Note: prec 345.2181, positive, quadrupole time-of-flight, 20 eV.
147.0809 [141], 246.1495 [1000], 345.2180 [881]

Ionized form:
[M+H]+
Suggest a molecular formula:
C20H28N2O3
Structural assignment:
COC1CC(C(=O)N2CCCC2)N(CCc2ccc3c(c2)CCO3)C1
